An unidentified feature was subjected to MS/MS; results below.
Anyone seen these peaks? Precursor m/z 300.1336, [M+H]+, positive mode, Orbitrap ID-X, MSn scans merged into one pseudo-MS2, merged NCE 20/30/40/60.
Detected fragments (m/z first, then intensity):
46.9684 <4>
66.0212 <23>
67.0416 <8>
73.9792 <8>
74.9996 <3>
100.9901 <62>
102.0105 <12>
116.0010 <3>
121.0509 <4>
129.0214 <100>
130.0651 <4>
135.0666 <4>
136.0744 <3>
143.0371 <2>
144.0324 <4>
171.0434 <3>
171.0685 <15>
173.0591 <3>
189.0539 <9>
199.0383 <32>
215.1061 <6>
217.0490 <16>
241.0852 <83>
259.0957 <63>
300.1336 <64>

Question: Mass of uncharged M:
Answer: 299.1261
Question: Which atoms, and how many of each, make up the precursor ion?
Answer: C11H19ClN7O+
Question: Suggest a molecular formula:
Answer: C11H18ClN7O
Question: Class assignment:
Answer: Organoheterocyclic compounds > Diazines > Pyrazines
Question: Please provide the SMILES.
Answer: CCN(c1nc(N)c(C(=O)N=C(N)N)nc1Cl)C(C)C
Question: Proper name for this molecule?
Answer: EIPA
